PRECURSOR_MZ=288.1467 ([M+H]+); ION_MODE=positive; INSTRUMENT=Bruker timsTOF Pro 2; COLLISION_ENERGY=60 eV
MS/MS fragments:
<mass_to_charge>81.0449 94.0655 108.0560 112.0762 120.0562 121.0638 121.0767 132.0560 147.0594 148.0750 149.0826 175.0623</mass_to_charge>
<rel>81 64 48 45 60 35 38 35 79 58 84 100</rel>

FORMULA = C14H17N5O2
SMILES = Cc1n[nH]c2ncc(NC(=O)C3CCN(C)C(=O)C3)cc12
